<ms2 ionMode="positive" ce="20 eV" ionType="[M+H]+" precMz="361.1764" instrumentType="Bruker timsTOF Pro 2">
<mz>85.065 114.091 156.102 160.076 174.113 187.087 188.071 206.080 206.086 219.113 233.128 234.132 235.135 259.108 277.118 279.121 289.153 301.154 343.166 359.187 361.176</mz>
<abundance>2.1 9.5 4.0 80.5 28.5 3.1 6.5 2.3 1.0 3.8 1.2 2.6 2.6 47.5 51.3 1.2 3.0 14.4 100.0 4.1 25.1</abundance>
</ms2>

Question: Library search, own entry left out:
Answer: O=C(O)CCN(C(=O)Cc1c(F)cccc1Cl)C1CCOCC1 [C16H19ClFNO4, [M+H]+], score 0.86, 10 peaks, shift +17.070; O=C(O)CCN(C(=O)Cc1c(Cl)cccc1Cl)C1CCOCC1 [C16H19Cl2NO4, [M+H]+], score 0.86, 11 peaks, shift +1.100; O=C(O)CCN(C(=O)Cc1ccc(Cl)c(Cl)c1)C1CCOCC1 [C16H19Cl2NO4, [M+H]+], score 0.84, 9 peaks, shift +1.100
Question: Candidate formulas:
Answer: C19H24N2O5 (+1.7 ppm), C18H29ClO5 (-3.4 ppm), C18H27F2O3P (+7.0 ppm), C16H28N2O5S (-7.7 ppm); 70 CHNOPSFCl formulas within 10 ppm
Question: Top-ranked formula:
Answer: C19H24N2O5
Question: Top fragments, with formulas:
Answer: 343.166 C19H23N2O4+, 277.118 C14H17N2O4+, 160.076 C10H10NO+
Question: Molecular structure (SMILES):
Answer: CN1C(=O)CC(C(=O)N(CCC(=O)O)C2CCOCC2)c2ccccc21
